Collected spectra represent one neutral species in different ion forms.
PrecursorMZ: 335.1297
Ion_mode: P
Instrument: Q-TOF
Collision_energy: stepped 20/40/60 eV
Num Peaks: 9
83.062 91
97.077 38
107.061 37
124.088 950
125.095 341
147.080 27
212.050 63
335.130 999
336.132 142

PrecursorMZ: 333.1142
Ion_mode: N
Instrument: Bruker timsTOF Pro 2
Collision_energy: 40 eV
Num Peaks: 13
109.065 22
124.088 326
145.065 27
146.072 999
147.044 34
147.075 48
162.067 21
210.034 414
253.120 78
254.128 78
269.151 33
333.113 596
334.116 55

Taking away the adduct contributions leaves 334.1224 from 335.1297 as [M+H]+; 334.1215 from 333.1142 as [M-H]-.
FORMULA	C14H18N6O2S
FRAGMENTS	from the [M+H]+ precursor, 212.050 C8H10N3O2S+, 124.088 C6H10N3+, 107.061 C6H7N2+, 97.077 C5H9N2+
SMILES	Cc1nn(C)c(NS(=O)(=O)c2cnc3c(c2)c(C)nn3C)c1C
